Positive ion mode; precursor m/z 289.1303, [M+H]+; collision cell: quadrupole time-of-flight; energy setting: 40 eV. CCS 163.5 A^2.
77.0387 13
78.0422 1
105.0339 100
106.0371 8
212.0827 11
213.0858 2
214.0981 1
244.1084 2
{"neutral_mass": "288.1222", "formula": "C14H16N4O3", "precursor_ion": "C14H17N4O3+", "name": "(2S,4S)-4-methoxy-1-(5-phenyl-1,2,4-oxadiazol-3-yl)pyrrolidine-2-carboxamide", "smiles": "COC1CC(C(N)=O)N(c2noc(-c3ccccc3)n2)C1"}
